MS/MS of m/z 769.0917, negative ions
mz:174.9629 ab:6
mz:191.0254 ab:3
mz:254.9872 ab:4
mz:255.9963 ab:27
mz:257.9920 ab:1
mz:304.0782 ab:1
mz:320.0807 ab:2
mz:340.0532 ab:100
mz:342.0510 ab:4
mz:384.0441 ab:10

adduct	[2M-H]-
neutral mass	385.0499
formula	C15H16ClN3O5S
fragments	174.9629 C6H4ClO2S-
smiles	O=C(O)c1ccc(S(=O)(=O)Nc2ccn(C3CCOCC3)n2)c(Cl)c1
name	3-chloro-4-{[1-(oxan-4-yl)-1H-pyrazol-3-yl]sulfamoyl}benzoic acid
instrument	Bruker timsTOF Pro 2
collision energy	60 eV
ccs	248.7
